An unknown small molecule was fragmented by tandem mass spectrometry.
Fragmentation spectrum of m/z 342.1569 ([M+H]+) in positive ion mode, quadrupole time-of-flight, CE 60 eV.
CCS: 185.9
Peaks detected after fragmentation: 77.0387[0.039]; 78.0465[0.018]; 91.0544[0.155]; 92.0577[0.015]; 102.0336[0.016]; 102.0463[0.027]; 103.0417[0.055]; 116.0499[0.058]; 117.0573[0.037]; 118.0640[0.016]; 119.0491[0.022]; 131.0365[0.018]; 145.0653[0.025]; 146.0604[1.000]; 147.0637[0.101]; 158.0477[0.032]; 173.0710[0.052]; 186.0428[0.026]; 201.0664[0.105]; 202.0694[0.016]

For [M+H]+ the neutral molecule weighs 342.1569 - 1.0073 = 341.1496.
Mass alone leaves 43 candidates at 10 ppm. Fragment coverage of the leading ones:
C14H20FN5O4 -0.9 ppm, 94%
C17H19N5O3 +2.4 ppm, 99%
C12H20ClN9O +5.0 ppm, 94%
C11H20N9O2P +5.5 ppm, 100%
Result: C17H19N5O3 (+2.4 ppm, RDBE 11). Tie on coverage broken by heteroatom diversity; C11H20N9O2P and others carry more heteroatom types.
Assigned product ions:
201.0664 C11H9N2O2+, loss of C6H11N3O
173.0710 C10H9N2O+, loss of C7H11N3O2
158.0477 C7H4N5+, loss of C10H16O3
91.0544 C7H7+, loss of C10H13N5O3
77.0387 C6H5+, loss of C11H15N5O3; phenyl
The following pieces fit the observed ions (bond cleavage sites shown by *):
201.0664 *C(=O)c1cc(-c2ccc(OC)cc2)n[nH]1
173.0710 *c1cc(-c2ccc(OC)cc2)n[nH]1
77.0387 *c1ccc(*)cc1
We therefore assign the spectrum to CCc1noc(CN(C)C(=O)c2cc(-c3ccc(OC)cc3)n[nH]2)n1, a compound of formula C17H19N5O3.
